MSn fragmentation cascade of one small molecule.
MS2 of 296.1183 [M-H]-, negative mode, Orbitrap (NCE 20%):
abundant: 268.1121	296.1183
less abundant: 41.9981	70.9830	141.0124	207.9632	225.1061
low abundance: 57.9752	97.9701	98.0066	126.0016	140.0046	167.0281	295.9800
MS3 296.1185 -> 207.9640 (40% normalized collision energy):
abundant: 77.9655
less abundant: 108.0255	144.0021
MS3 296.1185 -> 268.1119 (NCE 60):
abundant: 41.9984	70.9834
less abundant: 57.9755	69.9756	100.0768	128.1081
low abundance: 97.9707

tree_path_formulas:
C12H18N5O2S- -(N2)-> C12H18N3O2S-
{"formula": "C12H19N5O2S", "smiles": "CC(C)(C)C(=O)N1CCN(C(=O)Nc2cnns2)CC1"}
